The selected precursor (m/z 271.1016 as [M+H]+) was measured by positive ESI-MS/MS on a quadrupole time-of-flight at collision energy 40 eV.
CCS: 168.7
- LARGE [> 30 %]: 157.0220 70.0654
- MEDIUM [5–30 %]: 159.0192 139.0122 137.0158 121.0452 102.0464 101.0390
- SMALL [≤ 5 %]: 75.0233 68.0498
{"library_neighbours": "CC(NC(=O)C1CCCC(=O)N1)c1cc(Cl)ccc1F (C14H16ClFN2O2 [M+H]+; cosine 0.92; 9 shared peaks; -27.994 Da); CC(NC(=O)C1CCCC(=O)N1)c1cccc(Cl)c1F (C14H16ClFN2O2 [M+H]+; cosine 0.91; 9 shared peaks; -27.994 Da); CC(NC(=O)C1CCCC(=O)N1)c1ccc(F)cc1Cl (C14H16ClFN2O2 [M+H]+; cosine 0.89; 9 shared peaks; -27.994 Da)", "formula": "C13H16ClFN2O", "fragments": "157.0220 C8H7ClF+, 137.0158 C8H6Cl+, 121.0452 C8H6F+, 101.0390 C8H5+, 70.0654 C4H8N+", "rdbe": "6", "groups": "amide; secondary amine; benzene ring; pyrrolidine; aryl fluoride; aryl chloride", "smiles": "c1(F)cc(C(C)NC(=O)C2CCCN2)ccc1Cl"}
